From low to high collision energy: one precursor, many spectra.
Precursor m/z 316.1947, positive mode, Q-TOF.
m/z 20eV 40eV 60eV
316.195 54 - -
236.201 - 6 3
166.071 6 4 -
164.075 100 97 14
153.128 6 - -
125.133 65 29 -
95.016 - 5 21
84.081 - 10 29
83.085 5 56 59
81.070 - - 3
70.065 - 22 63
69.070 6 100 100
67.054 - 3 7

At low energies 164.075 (C6H14NO2S+) dominates the spectrum; 69.070 (C5H9+) does so at high energies.
- Note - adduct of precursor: [M+H]+
- Assign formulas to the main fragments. 164.075 C6H14NO2S+, 125.133 C9H17+, 95.016 C2H7O2S+, 84.081 C5H10N+, 83.085 C6H11+, 70.065 C4H8N+, 69.070 C5H9+
- Molecular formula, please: C16H29NO3S
- Write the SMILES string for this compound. CC1CC(C(=O)N2CCCC2CS(C)(=O)=O)CC(C)(C)C1
- What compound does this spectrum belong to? (2R)-2-(methanesulfonylmethyl)-1-(3,3,5-trimethylcyclohexanecarbonyl)pyrrolidine
